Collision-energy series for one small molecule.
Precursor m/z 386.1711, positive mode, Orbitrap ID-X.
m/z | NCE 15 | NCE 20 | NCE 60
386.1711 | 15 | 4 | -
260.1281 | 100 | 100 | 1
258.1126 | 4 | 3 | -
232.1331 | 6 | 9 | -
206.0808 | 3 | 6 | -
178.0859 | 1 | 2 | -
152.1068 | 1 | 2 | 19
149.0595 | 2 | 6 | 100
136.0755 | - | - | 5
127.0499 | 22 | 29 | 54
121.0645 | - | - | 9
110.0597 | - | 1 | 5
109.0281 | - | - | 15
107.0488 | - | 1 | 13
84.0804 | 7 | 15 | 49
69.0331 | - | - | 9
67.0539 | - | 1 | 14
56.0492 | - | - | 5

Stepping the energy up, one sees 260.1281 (C15H18NO3+) lose its lead to 149.0595 (C9H9O2+).
Adduct	[M+H]+
Fragments	260.1281 C15H18NO3+; 152.1068 C9H14NO+; 149.0595 C9H9O2+; 127.0499 C5H7N2O2+; 109.0281 C6H5O2+; 107.0488 C7H7O+; 84.0804 C5H10N+; 67.0539 C5H7+
Formula	C20H23N3O5
Smiles	COc1cnc(OC2CCN(C(=O)C3Oc4ccccc4OC3C)CC2)nc1
